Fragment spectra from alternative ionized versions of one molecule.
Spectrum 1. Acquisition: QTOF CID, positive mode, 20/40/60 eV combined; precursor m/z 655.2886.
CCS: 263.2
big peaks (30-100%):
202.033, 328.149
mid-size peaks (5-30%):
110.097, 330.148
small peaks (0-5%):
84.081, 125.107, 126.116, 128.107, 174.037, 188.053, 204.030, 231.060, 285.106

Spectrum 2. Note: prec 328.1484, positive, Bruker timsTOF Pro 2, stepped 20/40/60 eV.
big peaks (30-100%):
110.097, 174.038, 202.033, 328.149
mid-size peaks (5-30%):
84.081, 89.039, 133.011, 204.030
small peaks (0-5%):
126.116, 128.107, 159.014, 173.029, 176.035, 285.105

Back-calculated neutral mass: 327.1407 from 655.2886 as [2M+H]+, 327.1411 from 328.1484 as [M+H]+.
FORMULA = C18H21N3OS
FRAGMENTS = from the [M+H]+ precursor, 202.033 C11H8NOS+; 174.038 C10H8NS+; 110.097 C7H12N+; 89.039 C7H5+; 84.081 C5H10N+
SMILES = Cc1nc(-c2ccc(C(=O)N3CC(N4CCCC4)C3)cc2)cs1
